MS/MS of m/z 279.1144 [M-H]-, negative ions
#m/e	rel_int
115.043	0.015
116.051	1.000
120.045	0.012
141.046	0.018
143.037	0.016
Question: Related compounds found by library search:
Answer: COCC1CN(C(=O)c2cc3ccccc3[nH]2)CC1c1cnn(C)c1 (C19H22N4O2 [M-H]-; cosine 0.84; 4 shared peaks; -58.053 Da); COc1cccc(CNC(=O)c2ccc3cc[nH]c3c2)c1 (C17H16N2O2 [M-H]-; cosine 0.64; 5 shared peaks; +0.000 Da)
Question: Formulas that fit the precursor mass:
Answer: C17H16N2O2 (+1.8 ppm), C12H17ClN6 (+4.8 ppm), C9H21ClN6S (-7.2 ppm); 23 CHNOPSFCl formulas within 10 ppm
Question: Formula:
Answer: C17H16N2O2
Question: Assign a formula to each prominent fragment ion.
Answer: 116.051 C8H6N-
Question: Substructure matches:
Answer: amide; methoxy; benzene ring; indole
Question: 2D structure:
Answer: COc1cccc(CNC(=O)c2c[nH]c3ccccc23)c1
Question: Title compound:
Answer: N-[(3-methoxyphenyl)methyl]-1H-indole-3-carboxamide
Question: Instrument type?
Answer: Bruker timsTOF Pro 2
Question: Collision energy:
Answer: 40 eV
Question: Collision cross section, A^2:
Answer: 168.8
